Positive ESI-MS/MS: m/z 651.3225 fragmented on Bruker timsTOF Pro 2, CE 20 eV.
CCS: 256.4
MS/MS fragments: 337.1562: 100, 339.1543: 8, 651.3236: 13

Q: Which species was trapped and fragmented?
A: [2M+Na]+
Q: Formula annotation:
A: C15H26N2O3S
